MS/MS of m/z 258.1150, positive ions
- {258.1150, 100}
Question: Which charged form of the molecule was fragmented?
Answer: [M+H]+
Question: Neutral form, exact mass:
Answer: 257.1077
Question: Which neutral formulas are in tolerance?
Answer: C13H12FN5 (+0.2 ppm), C6H20N5O2PS (+0.7 ppm), C9H17F2NO5 (+1.0 ppm), C10H13F2N5O (-4.3 ppm); 7 CHNOPSFCl formulas within 5 ppm
Question: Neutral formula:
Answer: C13H12FN5
Question: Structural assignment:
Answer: c1(Nc2cc(CC)nc3ncnn23)ccc(F)cc1
Question: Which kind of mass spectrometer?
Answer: Orbitrap ID-X
Question: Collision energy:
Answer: NCE 20%
